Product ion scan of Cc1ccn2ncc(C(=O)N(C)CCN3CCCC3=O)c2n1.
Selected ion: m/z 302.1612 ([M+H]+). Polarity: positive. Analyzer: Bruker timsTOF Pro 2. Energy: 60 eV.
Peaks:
High (> 30 %): [105.0450, 132.0562, 160.0511]
Mid (5–30 %): [78.0340, 93.0448]
Low (≤ 5 %): [117.0323, 125.1078, 130.0396]
